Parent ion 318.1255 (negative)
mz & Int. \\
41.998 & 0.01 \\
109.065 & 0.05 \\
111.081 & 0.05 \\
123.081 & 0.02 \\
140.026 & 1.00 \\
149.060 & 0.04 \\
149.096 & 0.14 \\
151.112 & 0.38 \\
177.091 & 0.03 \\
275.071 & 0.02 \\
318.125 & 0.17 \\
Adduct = [M-H]-
Formula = C18H22ClNO2
Fragments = 151.112 C10H15O-, 149.096 C10H13O-, 140.026 C7H7ClN-
Smiles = Cc1ccc(NC(=O)C23CCC(C)(C(=O)C2)C3(C)C)cc1Cl
Instrument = Orbitrap ID-X
Collision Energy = 60% (normalized)
